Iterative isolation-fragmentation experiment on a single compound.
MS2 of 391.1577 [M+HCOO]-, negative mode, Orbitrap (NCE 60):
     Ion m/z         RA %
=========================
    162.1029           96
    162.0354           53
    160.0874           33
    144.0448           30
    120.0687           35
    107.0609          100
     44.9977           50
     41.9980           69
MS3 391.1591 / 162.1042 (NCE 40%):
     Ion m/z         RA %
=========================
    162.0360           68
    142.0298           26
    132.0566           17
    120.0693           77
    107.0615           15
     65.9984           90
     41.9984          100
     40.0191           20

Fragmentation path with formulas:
C19H21F2N4O3-, minus C10H9F2NO3 gives C9H12N3-
Q: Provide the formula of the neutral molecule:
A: C18H20F2N4O
Q: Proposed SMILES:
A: O=C(NC(c1ccccc1)C(F)F)N1CCn2nc(C3CC3)cc2C1
